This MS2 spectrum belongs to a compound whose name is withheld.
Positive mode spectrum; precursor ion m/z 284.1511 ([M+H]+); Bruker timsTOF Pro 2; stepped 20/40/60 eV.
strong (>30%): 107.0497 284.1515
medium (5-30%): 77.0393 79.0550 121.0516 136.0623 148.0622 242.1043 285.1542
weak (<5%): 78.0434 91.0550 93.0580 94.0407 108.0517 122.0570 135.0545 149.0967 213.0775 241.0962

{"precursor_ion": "C15H18N5O+", "diagnostic_ions": "77.0393 = phenyl", "formula": "C15H17N5O", "rdbe": "10", "groups": "aniline nitrogen; benzene ring", "smiles": "CC(C)Oc1ccccc1CNc1ccc2nncn2n1", "name": "N-{[2-(propan-2-yloxy)phenyl]methyl}-[1,2,4]triazolo[4,3-b]pyridazin-6-amine"}
